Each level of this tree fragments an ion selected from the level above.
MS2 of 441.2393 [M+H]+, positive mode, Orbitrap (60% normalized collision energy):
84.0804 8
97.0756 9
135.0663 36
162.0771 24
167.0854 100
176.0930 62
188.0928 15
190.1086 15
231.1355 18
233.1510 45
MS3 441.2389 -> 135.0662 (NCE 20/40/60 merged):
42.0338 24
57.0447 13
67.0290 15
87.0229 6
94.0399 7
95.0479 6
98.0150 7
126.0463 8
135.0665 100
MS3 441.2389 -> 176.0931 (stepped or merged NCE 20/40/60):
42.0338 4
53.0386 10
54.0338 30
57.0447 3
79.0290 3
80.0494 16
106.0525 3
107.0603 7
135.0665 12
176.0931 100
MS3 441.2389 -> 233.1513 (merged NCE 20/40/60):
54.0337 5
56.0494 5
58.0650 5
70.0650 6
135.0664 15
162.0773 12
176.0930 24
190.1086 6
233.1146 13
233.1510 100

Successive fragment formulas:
C26H29N6O+ -(C20H22N2O)-> C6H7N4+
C26H29N6O+ -(C18H19NO)-> C8H10N5+
C26H29N6O+ -(C15H12O)-> C11H17N6+
formula: C26H28N6O
smiles: Cc1nnc2ccc(N3CCCN(C(=O)CC(c4ccccc4)c4ccccc4)CC3)nn12
